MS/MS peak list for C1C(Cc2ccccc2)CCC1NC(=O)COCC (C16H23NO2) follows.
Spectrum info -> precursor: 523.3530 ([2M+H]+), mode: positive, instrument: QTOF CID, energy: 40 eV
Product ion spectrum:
Peak m/z	I(rel) %	label
262.181	100.0	C16H24NO2+
104.071	32.8	C4H10NO2+
91.055	8.0	C7H7+
188.144	4.2	C13H18N+
159.119	2.9	C12H15+
81.070	2.4	C6H9+
CCS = 241.9
